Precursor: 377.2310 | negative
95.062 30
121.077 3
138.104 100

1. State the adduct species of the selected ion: [M+HCOO]-
2. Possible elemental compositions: C17H28N6O (+1.0 ppm), C17H36N2S2 (+2.4 ppm), C16H32N2O5 (+5.0 ppm), C19H37ClS (+7.1 ppm), C14H32N6OS (-9.1 ppm); 14 CHNOPSFCl formulas within 10 ppm
3. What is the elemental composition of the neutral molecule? C17H28N6O
4. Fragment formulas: 138.104 C7H12N3-, 95.062 C5H7N2-
5. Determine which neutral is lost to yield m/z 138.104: C11H17N3O3
6. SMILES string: CCc1nn(C)c(CC)c1CNC(=O)NC(C)Cc1cc(C)[nH]n1
7. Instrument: Bruker timsTOF Pro 2
8. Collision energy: 40 eV
9. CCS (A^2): 194.3
